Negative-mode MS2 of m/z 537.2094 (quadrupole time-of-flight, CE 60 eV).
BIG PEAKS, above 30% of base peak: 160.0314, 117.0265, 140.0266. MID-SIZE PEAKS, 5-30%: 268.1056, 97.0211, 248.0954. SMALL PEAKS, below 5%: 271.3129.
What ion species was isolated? [2M-H]-. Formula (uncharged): C11H13F2N5O. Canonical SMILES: Cc1n[nH]c(C)c1CNC(=O)c1cc(C(F)F)[nH]n1.
